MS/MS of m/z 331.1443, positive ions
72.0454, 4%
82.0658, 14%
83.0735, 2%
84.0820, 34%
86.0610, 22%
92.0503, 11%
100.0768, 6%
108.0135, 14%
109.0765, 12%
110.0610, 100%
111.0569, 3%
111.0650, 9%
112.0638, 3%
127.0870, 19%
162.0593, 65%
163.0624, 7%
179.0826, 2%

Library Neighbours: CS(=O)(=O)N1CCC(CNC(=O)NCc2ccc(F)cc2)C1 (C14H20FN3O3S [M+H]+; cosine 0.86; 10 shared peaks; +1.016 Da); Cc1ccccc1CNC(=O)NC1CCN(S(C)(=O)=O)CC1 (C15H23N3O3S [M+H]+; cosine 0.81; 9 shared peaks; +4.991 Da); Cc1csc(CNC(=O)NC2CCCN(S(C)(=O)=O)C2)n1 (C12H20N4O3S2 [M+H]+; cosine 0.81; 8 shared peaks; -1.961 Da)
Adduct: [M+H]+
Formula: C13H22N4O4S
Diagnostic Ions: 84.0820 = tetrahydropyridinium (piperidine type)
Groups: sulfonamide, urea, piperidine
Smiles: CCc1noc(C)c1NC(=O)NC1CCCN(S(C)(=O)=O)C1
Name: 3-(3-ethyl-5-methyl-1,2-oxazol-4-yl)-1-(1-methanesulfonylpiperidin-3-yl)urea
Instrument: Bruker timsTOF Pro 2
Collision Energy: 40 eV
Ccs: 173.4
